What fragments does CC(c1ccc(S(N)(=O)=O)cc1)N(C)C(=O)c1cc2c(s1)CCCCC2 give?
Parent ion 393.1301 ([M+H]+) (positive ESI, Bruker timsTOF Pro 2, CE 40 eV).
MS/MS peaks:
mz = [97.0107, 103.0542, 120.0811, 121.0649, 153.0738, 179.0531, 181.0507, 184.0433, 210.0951]
intensity = [30, 9, 40, 16, 51, 100, 7, 41, 53]
label = ["C5H5S+", "C8H7+", "", "", "C9H13S+", "C10H11OS+", "", "C8H10NO2S+", "C11H16NOS+"]
CCS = 201.2
